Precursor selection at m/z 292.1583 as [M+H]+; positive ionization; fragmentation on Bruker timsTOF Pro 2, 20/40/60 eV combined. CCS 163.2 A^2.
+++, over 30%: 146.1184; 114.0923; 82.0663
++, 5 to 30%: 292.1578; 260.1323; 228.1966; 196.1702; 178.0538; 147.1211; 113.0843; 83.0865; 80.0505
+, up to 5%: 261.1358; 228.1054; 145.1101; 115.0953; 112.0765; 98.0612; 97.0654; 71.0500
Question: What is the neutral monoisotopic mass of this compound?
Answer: 291.1504
Question: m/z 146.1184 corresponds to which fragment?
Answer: C7H16NO2+
Question: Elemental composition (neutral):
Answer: C13H25NO4S
Question: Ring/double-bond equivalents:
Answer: 2
Question: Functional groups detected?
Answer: methoxy; sulfonamide; pyrrolidine
Question: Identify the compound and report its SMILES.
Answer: COCC1CC(OC)CN1S(=O)(=O)CC1CCCC1
